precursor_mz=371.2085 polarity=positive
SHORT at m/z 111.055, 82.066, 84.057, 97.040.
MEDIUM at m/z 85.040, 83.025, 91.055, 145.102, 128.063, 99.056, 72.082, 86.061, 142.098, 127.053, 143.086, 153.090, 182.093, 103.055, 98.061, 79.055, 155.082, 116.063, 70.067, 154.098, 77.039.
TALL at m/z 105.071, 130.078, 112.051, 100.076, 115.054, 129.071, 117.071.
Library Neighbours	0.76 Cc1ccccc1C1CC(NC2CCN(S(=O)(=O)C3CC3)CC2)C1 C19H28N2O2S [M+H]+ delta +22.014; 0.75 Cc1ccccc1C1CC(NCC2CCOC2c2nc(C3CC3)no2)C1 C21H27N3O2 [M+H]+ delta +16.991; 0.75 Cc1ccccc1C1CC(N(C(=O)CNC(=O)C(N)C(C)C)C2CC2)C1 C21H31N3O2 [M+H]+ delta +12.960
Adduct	[M+H]+
Neutral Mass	370.2005
Candidate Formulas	C17H35FO3S2 (+0.2 ppm), C20H26N4O3 (+2.0 ppm), C20H29ClF2N2 (+6.7 ppm); 57 CHNOPSFCl formulas within 10 ppm
Formula	C20H26N4O3
Fragments	130.078 C10H10+; 115.054 C9H7+; 112.051 C4H6N3O+; 105.071 C8H9+; 100.076 C5H10NO+
Diagnostic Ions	100.076 = methylene-morpholinium, 91.055 = benzyl/tropylium
Smiles	Cc1nnc(C2CN(C(=O)NC3CC(c4ccccc4C)C3)CC(C)O2)o1
Instrument	Bruker timsTOF Pro 2
Collision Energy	60 eV
Ccs	197.1
